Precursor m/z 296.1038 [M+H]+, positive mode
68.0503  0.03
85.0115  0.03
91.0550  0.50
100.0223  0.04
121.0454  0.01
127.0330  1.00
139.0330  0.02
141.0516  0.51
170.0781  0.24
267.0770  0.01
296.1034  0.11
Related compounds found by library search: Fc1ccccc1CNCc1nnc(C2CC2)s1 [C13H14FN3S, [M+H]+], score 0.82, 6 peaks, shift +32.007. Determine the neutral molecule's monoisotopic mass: 295.0955. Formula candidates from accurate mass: C14H15F2N3S (+3.6 ppm), C12H17F3NO2P (+5.5 ppm), C16H16ClF2N (+8.8 ppm); 35 CHNOPSFCl formulas within 10 ppm. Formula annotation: C14H15F2N3S. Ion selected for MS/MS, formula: C14H16F2N3S+. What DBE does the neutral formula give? 8. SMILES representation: FC(F)C(NCc1nnc(C2CC2)s1)c1ccccc1. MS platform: Bruker timsTOF Pro 2. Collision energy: 20/40/60 eV combined.
